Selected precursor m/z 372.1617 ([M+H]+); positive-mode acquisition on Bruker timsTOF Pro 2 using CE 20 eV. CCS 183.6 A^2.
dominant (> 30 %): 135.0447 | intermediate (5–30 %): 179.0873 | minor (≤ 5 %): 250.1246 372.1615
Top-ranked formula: C21H22FNO4
Structure, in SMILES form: CN(Cc1ccc2c(c1)OCO2)C(=O)C1(c2ccc(F)cc2)CCOCC1
So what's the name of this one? N-[(1,3-dioxaindan-5-yl)methyl]-4-(4-fluorophenyl)-N-methyloxane-4-carboxamide
